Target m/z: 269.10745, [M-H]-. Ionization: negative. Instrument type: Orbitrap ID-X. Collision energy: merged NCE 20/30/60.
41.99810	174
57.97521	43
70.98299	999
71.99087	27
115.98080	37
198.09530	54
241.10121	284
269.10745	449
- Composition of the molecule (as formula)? C11H18N4O2S
- What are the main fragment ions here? 41.99810 CNO-
- Informative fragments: 41.99810 = cyanate
- Putative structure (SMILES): CC(C)CC1COCCN1C(=O)Nc1cnns1
